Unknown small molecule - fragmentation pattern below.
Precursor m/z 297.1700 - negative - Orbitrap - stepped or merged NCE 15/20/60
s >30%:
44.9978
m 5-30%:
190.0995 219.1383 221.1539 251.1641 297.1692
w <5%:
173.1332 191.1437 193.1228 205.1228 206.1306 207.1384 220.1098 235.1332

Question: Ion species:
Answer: [M+HCOO]-
Question: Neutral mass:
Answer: 252.1725
Question: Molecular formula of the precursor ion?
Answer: C16H25O5-
Question: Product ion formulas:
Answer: 251.1641 C15H23O3-, 221.1539 C14H21O2-, 219.1383 C14H19O2-
Question: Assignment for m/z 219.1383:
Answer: C14H19O2-
Question: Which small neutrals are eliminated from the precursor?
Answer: CH2O2 (formic acid from the adduct) to 251.1641
Question: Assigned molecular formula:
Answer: C15H24O3
Question: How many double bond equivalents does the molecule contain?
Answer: 4
Question: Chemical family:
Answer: Organooxygen compounds / Carbonyl compounds
Question: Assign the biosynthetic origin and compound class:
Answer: Terpenoids; Sesquiterpenoids; Drimane sesquiterpenoids
Question: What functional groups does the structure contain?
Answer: ketone; alcohol
Question: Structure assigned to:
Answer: 9alpha,11-Dihydroxydrim-7-en-6-one
Question: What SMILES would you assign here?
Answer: CC1=CC(=O)C2C(C)(C)CCCC2(C)C1(O)CO
Question: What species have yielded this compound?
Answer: Aspergillus ustus
